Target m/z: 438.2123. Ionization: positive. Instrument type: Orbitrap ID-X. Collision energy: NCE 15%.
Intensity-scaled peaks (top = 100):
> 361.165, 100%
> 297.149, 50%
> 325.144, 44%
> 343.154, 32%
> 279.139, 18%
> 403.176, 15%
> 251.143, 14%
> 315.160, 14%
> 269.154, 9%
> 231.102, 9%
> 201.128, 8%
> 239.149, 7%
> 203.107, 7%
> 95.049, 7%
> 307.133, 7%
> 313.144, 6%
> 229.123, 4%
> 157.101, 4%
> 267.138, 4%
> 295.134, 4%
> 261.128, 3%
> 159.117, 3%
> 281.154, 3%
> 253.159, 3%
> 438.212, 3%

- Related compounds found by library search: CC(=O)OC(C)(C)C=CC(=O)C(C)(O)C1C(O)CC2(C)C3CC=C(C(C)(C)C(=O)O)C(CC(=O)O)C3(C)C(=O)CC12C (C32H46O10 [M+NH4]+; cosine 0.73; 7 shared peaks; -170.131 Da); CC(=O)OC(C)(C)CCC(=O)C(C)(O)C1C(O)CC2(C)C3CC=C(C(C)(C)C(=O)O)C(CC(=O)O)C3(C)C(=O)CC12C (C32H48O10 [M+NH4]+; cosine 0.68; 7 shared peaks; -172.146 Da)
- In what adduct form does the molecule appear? [M+NH4]+
- Anyone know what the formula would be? C22H28O8
- What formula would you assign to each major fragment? 403.176 C22H27O7+; 361.165 C20H25O6+; 343.154 C20H23O5+; 325.144 C20H21O4+; 315.160 C19H23O4+; 297.149 C19H21O3+; 279.139 C19H19O2+; 269.154 C18H21O2+
- Name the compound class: Lactones / Gamma butyrolactones
- SMILES: CC(=O)OCC12C(O)CC(C)C3(CC(c4ccoc4)OC3=O)C1CC(O)CC21CO1
- What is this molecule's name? Teumarin
